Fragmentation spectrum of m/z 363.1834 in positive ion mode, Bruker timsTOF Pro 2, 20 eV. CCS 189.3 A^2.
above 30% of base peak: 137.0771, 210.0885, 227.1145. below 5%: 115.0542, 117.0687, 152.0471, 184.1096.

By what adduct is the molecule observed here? [M+H]+. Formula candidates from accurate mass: C18H23FN4O3 (+1.9 ppm), C15H30ClF3N2S (-2.5 ppm), C13H24ClFN8O (+4.3 ppm), C10H24F2N6O6 (+9.9 ppm); 64 CHNOPSFCl formulas within 10 ppm. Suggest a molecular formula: C18H23FN4O3. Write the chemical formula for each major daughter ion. 227.1145 C9H15N4O3+, 210.0885 C9H12N3O3+, 137.0771 C9H10F+, 115.0542 C9H7+. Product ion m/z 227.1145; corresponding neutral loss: C9H9F. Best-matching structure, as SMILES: Cc1noc(C2CN(C(=O)NC(C)c3ccc(F)c(C)c3)CC(C)O2)n1.
